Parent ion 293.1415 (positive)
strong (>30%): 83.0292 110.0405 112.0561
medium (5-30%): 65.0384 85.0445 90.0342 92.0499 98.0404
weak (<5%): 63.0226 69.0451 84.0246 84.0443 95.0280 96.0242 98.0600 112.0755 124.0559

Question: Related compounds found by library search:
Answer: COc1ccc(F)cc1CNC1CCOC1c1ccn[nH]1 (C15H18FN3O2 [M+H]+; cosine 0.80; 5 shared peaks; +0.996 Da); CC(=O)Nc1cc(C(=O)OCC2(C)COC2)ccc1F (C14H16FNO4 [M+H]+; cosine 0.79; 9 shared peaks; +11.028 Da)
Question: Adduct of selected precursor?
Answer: [M+H]+
Question: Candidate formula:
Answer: C14H17FN4O2
Question: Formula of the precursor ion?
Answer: C14H18FN4O2+
Question: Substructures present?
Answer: tertiary amine, pyridine, morpholine, aryl fluoride
Question: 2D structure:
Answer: Cc1noc(C2C(C)OCCN2Cc2cncc(F)c2)n1
Question: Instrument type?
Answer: Bruker timsTOF Pro 2
Question: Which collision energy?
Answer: 60 eV
Question: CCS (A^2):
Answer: 162.5
